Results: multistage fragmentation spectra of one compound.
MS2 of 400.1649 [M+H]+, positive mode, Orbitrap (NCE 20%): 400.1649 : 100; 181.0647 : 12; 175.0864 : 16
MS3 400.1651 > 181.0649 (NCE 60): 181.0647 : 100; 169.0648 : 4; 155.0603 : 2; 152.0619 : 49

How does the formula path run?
C24H22N3O3+ -(C11H13N3O2)-> C13H9O+
{"formula": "C24H21N3O3", "smiles": "Cn1cc(-c2ccco2)nc1CCNC(=O)C1c2ccccc2Oc2ccccc21"}
